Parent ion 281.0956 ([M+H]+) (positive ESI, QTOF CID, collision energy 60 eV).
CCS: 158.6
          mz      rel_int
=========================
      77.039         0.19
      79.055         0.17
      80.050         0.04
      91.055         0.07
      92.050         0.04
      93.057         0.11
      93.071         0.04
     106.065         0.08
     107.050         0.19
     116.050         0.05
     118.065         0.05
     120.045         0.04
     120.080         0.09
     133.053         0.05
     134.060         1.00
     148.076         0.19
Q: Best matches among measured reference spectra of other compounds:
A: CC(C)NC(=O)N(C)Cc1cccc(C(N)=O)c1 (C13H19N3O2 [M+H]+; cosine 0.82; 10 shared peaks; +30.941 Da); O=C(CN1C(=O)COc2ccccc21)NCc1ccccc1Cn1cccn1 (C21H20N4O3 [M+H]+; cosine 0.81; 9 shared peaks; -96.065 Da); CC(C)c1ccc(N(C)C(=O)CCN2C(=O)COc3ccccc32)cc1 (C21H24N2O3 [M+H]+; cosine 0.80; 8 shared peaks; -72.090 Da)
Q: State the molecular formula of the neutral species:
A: C13H16N2O3S
Q: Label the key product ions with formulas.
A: 148.076 C9H10NO+; 134.060 C8H8NO+; 120.080 C8H10N+; 107.050 C7H7O+; 106.065 C7H8N+; 93.057 C6H7N+; 79.055 C6H7+; 77.039 C6H5+
Q: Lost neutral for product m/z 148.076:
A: C4H7NO2S
Q: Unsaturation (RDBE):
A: 7
Q: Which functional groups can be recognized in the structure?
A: aniline nitrogen, nitrile, sulfonamide, benzene ring
Q: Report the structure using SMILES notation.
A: Cc1ccc2c(c1)OCCN2S(=O)(=O)CCCC#N
